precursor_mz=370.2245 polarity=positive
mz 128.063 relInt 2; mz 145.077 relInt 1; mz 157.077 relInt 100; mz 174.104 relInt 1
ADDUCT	[M+H]+
NEUTRAL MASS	369.2165
FORMULA	C20H27N5O2
FRAGMENTS	157.077 C10H9N2+
SMILES	O=C(CCNC(=O)NC1CCCCC1)NCc1ccc(-c2ccn[nH]2)cc1
INSTRUMENT	Bruker timsTOF Pro 2
COLLISION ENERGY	40 eV
CCS	185.2
